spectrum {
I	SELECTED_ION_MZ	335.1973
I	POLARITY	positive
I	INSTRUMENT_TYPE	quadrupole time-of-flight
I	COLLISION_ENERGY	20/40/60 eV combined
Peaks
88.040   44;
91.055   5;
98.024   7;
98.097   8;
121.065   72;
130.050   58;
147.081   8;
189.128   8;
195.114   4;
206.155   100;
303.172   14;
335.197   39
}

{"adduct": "[M+H]+", "formula": "C18H26N2O4", "smiles": "COC(=O)NCCC(=O)N1CCCCCC1c1ccc(OC)cc1"}
